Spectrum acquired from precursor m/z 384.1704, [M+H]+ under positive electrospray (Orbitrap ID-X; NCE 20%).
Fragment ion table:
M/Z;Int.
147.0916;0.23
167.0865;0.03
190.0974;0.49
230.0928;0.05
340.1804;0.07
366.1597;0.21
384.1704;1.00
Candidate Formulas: C24H21N3O2 (-0.7 ppm), C16H23ClFN7O (-1.4 ppm), C9H19F6N9O (+3.8 ppm), C14H27F5NO3P (-4.6 ppm); 42 CHNOPSFCl formulas within 5 ppm
Formula: C24H21N3O2
Fragments: 366.1597 C24H20N3O+, 340.1804 C23H22N3+, 230.0928 C12H12N3O2+, 190.0974 C10H12N3O+, 147.0916 C9H11N2+
Groups: amide, benzene ring, pyridine, pyrimidine
Smiles: Cc1nc2cccc(C)n2c(=O)c1NC(=O)Cc1ccc(-c2ccccc2)cc1
